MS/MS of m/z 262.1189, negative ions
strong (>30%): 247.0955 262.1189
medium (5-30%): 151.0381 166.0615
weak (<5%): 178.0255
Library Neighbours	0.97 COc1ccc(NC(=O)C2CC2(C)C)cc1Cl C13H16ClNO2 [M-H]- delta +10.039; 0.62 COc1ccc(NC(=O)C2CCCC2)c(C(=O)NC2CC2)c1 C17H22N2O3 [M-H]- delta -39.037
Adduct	[M-H]-
Formula	C13H17N3O3
Smiles	COc1ncc(NC(=O)C2CC2(C)C)cc1C(N)=O
Name	5-[(1S)-2,2-dimethylcyclopropaneamido]-2-methoxypyridine-3-carboxamide
Instrument	Orbitrap ID-X
Collision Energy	NCE 20
